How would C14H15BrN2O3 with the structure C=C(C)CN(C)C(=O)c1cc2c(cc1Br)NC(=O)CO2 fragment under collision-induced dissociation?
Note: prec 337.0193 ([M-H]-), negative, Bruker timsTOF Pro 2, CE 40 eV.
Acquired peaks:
>30%: m/z 78.9187 [Br-]
5-30%: m/z 309.0239 [C13H14BrN2O2-] / 229.0987 [C13H13N2O2-] / 173.0356 [C9H5N2O2-]
<5%: m/z 227.0824 [C13H11N2O2-] / 337.0201 [C14H14BrN2O3-] / 307.0071 [C13H12BrN2O2-] / 224.9432 [C8H4BrNO2-] / 171.0200
Collision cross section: 170.3
